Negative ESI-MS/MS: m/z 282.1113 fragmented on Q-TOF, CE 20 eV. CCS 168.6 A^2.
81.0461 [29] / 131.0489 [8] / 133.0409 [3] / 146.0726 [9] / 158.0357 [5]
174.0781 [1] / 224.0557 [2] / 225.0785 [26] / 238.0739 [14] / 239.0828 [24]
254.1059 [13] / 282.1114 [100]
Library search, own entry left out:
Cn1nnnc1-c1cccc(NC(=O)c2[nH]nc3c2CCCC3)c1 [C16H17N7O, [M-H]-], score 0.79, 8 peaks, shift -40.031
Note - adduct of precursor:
[M-H]-
Q: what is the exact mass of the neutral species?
283.1182
Formula:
C13H13N7O
Elemental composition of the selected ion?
C13H12N7O-
Canonical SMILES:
Cn1cc(C(=O)Nc2cccc(-c3nnnn3C)c2)cn1
